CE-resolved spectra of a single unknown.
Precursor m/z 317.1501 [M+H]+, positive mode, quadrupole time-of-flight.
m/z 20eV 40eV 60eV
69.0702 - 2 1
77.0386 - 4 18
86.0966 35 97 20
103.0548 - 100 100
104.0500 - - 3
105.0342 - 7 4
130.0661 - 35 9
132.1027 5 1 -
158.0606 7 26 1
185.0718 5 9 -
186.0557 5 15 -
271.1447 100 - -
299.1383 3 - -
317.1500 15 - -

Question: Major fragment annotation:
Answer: 271.1447 C16H19N2O2+; 186.0557 C11H8NO2+; 158.0606 C10H8NO+; 130.0661 C9H8N+; 86.0966 C5H12N+; 77.0386 C6H5+
Question: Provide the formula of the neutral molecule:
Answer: C17H20N2O4
Question: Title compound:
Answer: 2-methyl-2-[2-(2-phenyl-1,3-oxazol-4-yl)acetamido]pentanoic acid
Question: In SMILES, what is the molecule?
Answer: CCCC(C)(NC(=O)Cc1coc(-c2ccccc2)n1)C(=O)O
